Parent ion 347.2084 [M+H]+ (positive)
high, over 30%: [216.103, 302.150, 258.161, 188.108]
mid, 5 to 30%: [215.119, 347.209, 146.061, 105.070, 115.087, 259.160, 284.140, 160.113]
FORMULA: C18H26N4O3
SMILES: Cc1cc(C)cc(N2CCC(C(=O)NCCNC(=O)N(C)C)C2=O)c1
INSTRUMENT: Bruker timsTOF Pro 2
COLLISION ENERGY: 20/40/60 eV combined
CCS: 185.1
